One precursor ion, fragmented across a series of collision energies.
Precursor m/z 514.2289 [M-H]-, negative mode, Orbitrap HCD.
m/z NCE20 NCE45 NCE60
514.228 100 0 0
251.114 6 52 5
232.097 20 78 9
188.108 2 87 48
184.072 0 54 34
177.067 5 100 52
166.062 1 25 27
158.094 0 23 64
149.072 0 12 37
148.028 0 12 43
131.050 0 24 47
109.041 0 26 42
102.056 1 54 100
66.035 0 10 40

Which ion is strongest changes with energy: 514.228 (C25H32N5O7-) at the low end, 102.056 (C4H8NO2-) at the high end.
Question: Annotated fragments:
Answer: 232.097 C13H14NO3-; 188.108 C12H14NO-; 184.072 C7H10N3O3-; 177.067 C9H9N2O2-; 166.062 C7H8N3O2-; 158.094 C6H12N3O2-; 149.072 C8H9N2O-; 148.028 C7H4N2O2-
Question: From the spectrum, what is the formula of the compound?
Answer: C25H33N5O7
Question: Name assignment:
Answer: Asterinin D
Question: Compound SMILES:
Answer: CCC(NC(=O)CC(NC(=O)C(CO)NC(=O)C(CC)NC(=O)c1ccc[nH]1)c1ccccc1)C(=O)O
Question: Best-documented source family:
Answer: Asteraceae
